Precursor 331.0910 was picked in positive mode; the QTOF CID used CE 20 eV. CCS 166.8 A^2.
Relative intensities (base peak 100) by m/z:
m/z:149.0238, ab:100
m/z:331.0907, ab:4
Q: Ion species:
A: [M+H]+
Q: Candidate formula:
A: C14H13F3N2O4
Q: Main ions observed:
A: 149.0238 C8H5O3+
Q: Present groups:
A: amide, benzene ring, pyrrolidine, trifluoromethyl
Q: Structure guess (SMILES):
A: NC(=O)C1CN(C(=O)c2ccc3c(c2)OCO3)CC1C(F)(F)F
